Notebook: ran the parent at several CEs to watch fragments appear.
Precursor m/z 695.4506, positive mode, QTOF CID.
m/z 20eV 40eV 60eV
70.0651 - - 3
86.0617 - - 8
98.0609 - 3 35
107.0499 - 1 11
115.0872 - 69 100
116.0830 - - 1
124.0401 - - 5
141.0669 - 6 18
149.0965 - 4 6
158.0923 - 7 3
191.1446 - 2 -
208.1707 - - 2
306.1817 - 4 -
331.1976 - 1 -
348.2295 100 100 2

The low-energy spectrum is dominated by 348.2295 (C19H30N3O3+), the high-energy spectrum by 115.0872 (C5H11N2O+).
{"adduct": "[2M+H]+", "fragments": "348.2295 C19H30N3O3+; 141.0669 C6H9N2O2+; 115.0872 C5H11N2O+; 107.0499 C7H7O+; 98.0609 C5H8NO+", "formula": "C19H29N3O3", "smiles": "C(C)(C)Oc1ccc(CCC(C)NC(=O)N2CCC(C(N)=O)C2)cc1", "name": "N1-{4-[4-(propan-2-yloxy)phenyl]butan-2-yl}pyrrolidine-1,3-dicarboxamide"}
